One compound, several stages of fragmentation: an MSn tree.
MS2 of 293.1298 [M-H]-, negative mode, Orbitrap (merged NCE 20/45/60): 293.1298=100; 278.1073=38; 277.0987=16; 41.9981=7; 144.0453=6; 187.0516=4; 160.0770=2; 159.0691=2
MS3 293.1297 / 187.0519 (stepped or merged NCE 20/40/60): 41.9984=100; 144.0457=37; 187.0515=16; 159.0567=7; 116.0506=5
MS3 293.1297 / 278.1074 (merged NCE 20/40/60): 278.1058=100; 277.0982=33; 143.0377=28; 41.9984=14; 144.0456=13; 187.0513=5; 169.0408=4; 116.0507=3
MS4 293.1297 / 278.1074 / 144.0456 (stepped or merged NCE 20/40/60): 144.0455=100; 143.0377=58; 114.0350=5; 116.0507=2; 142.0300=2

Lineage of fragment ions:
C18H17N2O2-, minus C8H10 gives C10H7N2O2-
C18H17N2O2-, minus CH3 gives C17H14N2O2-, minus C8H8NO gives C9H6NO-
Q: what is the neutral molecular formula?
C18H18N2O2
Inferred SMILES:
CC1(C)C(=O)Nc2cc(C(=O)NCc3ccccc3)ccc21
